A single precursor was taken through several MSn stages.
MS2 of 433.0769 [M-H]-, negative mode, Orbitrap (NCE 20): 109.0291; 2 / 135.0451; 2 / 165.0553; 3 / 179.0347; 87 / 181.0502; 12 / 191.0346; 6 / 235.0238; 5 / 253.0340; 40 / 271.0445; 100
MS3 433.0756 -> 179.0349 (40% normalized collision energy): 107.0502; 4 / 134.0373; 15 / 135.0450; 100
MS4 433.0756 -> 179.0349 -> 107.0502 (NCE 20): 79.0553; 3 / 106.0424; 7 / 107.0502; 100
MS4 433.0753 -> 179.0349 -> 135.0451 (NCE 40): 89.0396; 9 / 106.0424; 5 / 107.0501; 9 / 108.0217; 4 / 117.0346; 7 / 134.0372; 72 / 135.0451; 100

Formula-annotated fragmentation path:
C20H17O11- -(C11H10O7)-> C9H7O4- -(C2O3)-> C7H7O-
C20H17O11- -(C11H10O7)-> C9H7O4- -(CO2)-> C8H7O2-
{"formula": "C20H18O11", "np_class": "Shikimates and Phenylpropanoids; Phenylpropanoids (C6-C3); Cinnamic acids and derivatives", "name": "Fukinolic acid", "smiles": "O=C(C=Cc1ccc(O)c(O)c1)OC(C(=O)O)C(O)(Cc1ccc(O)c(O)c1)C(=O)O", "main_genus": "Actaea"}
